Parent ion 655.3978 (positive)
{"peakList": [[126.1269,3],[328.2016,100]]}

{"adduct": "[2M+H]+", "formula": "C19H25N3O2", "fragments": "328.2016 C19H26N3O2+", "smiles": "O=C1CC(CNC(=O)N(C2CCCC2)C2CC2)c2ccccc2N1", "instrument": "Bruker timsTOF Pro 2", "collision_energy": "20 eV", "ccs": "255.7"}
